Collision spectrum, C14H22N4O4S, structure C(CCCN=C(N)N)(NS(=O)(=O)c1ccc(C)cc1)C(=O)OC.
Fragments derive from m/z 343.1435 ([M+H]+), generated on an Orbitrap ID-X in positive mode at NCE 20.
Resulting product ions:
strong (>30%): 343.1435 224.0744
medium (5-30%): 284.0957 128.0707 326.1171
weak (<5%): 301.1223 60.0557 70.0651 155.0165
